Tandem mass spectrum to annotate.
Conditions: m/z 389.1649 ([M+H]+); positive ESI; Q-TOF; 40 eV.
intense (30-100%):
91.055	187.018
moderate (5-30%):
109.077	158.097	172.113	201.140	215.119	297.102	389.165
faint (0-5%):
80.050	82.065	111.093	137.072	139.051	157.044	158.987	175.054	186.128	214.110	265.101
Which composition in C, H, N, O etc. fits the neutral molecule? C19H24N4O3S
Annotated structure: O=S(=O)(c1cnn2c1OCCC2)N1CC2CCN(Cc3ccccc3)C2C1
